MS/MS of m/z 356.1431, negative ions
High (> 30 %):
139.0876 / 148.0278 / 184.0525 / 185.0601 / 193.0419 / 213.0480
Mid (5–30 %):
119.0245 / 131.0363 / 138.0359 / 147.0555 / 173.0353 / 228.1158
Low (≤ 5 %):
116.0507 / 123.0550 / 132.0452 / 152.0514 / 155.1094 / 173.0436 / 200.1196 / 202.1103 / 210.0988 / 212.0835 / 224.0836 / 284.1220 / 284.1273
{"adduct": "[M+HCOO]-", "formula": "C15H19F2N3O2", "smiles": "O(CC(F)F)c1ncccc1CNC(=O)NC(C#C)C(C)C", "name": "1-{[2-(2,2-difluoroethoxy)pyridin-3-yl]methyl}-3-(4-methylpent-1-yn-3-yl)urea", "instrument": "Bruker timsTOF Pro 2", "collision_energy": "40 eV", "ccs": "182.8"}
